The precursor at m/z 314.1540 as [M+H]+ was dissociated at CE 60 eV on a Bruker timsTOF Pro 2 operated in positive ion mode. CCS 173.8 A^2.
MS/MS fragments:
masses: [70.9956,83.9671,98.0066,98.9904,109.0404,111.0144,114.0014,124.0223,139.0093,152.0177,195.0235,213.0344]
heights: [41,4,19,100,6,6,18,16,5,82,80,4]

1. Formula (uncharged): C14H23N3O3S
2. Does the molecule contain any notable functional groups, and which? ester; urea; thiazole
3. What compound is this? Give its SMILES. CCOC(=O)c1nc(CCNC(=O)N(C)C(C)C)sc1C
